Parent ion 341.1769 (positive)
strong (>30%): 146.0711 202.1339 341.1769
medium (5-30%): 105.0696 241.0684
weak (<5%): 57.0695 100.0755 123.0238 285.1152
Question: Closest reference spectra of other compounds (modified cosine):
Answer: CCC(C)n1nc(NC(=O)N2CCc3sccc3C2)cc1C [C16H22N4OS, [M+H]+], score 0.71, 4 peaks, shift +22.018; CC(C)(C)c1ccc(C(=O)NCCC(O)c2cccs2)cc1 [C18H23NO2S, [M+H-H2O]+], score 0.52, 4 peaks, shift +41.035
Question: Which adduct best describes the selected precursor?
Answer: [M+H]+
Question: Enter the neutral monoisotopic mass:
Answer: 340.1699
Question: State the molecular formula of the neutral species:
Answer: C19H21FN4O
Question: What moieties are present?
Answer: amide, benzene ring, pyridine, imidazole, aryl fluoride
Question: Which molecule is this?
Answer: 2-FLUORO-N-{2-[3-(2-METHYLPROPYL)-3H-IMIDAZO[4,5-B]PYRIDIN-2-YL]ETHYL}BENZAMIDE
Question: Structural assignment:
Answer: CC(C)Cn1c(CCNC(=O)c2ccccc2F)nc2cccnc21
Question: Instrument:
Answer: Orbitrap ID-X
Question: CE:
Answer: NCE 20/30/45/60 merged
